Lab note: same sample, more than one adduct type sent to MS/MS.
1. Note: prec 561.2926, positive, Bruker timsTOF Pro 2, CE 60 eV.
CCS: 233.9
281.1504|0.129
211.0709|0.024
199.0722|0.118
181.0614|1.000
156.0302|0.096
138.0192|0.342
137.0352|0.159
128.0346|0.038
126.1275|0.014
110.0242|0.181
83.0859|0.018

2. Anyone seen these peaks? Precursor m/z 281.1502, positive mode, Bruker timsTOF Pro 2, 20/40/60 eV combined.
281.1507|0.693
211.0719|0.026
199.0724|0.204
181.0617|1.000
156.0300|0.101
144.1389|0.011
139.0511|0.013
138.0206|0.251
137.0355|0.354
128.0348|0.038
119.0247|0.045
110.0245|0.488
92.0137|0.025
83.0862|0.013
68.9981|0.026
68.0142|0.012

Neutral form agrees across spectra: 280.1427 from 561.2926 as [2M+H]+, 280.1429 from 281.1502 as [M+H]+.
Q: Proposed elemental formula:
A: C14H20N2O4
Q: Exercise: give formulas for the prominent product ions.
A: from the [M+H]+ precursor, 199.0724 C8H11N2O4+; 181.0617 C8H9N2O3+; 138.0206 C6H4NO3+; 137.0355 C6H5N2O2+; 110.0245 C5H4NO2+
Q: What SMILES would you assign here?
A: CC(C)CC1COCCN1C(=O)c1cc(O)cc(O)n1
